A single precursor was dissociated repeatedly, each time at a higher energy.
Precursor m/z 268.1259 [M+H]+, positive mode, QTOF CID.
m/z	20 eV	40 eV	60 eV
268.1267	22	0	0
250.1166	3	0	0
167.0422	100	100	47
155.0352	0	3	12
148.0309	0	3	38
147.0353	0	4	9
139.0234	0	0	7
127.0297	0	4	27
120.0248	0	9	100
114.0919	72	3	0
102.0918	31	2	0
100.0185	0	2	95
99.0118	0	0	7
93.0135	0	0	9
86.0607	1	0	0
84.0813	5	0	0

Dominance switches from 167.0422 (C8H5F2N2+) to 120.0248 (C7H3FN+) across the collision energy range.
formula: C13H15F2N3O
smiles: CCCNC(=O)CCNc1c(F)cc(C#N)cc1F
